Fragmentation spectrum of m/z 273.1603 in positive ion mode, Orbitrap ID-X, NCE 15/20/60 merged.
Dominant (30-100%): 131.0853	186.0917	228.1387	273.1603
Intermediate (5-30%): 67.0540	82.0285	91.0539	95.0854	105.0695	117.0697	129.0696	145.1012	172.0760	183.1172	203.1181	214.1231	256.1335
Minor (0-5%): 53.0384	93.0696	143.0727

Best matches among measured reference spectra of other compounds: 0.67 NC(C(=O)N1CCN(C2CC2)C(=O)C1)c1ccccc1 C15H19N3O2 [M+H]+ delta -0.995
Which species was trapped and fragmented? [M+H-H2O]+
Formulas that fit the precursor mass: C9H22N8OS (-0.5 ppm), C16H22N2O3 (+1.9 ppm), C13H23FN2O4 (-2.1 ppm); 7 CHNOPSFCl formulas within 5 ppm
MolecularFormula: C16H22N2O3
Key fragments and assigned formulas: 256.1335 C16H18NO2+; 228.1387 C15H18NO+; 186.0917 C12H12NO+; 91.0539 C7H7+; 82.0285 C4H4NO+
So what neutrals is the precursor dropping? H3N (ammonia) to 256.1335, CH3NO (formamide (or NH3 + CO)) to 228.1387
Which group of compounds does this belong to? Lipids and lipid-like molecules > Fatty Acyls > Fatty amides
Inferred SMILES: CC(=CC=CC=CCc1cnco1)C(O)C(C)(C)C(N)=O
Name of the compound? Phthoxazolin
What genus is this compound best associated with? Streptomyces
